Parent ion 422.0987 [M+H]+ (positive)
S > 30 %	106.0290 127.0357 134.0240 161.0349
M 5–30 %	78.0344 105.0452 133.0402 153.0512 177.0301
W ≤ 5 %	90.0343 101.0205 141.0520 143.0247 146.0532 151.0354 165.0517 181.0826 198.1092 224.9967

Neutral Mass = 421.0908
Formula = C19H17F2N3O4S
Smiles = O=c1[nH]c(=O)c2cc(S(=O)(=O)N3CCCCC3c3ccc(F)cc3F)ccc2[nH]1
Instrument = Bruker timsTOF Pro 2
Collision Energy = 60 eV
Ccs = 183.6
